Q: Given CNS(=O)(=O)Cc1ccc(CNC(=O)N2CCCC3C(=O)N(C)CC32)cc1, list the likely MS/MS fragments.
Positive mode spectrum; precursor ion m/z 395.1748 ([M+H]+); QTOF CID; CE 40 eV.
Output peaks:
intense (>30%): 124.0760 [C7H10NO+] 153.1029 [C8H13N2O+] 155.1184 [C8H15N2O+] 181.0978 [C9H13N2O2+]
moderate (5-30%): 96.0811 [C6H10N+] 104.0625 [C8H8+] 138.0918 [C8H12NO+] 198.0586 [C9H12NO2S+]
Collision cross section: 179.0
